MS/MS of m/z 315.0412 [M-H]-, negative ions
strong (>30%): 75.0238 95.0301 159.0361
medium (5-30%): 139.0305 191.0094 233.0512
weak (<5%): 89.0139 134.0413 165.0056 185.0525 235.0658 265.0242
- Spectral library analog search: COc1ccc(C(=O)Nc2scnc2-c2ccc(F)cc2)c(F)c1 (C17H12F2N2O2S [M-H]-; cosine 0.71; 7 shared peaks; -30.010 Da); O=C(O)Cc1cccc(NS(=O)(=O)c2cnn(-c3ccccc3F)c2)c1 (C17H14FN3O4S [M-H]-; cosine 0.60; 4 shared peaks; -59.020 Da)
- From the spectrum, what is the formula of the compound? C16H10F2N2OS
- Key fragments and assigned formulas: 95.0301 C6H4F-; 75.0238 C6H3-
- Connectivity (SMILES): O=C(Nc1scnc1-c1ccc(F)cc1)c1ccccc1F
- Which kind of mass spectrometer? Bruker timsTOF Pro 2
- CE: 60 eV
- CCS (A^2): 166.1
